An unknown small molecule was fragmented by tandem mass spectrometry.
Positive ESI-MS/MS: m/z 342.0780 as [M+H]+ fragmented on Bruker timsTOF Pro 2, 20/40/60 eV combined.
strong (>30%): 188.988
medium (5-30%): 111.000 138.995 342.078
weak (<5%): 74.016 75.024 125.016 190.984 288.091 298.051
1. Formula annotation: C15H17Cl2N3O2
2. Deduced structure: COc1cc(Cl)c(CNC2CCOC2c2ccn[nH]2)cc1Cl
3. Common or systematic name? (2S,3S)-N-[(2,5-dichloro-4-methoxyphenyl)methyl]-2-(1H-pyrazol-5-yl)oxolan-3-amine
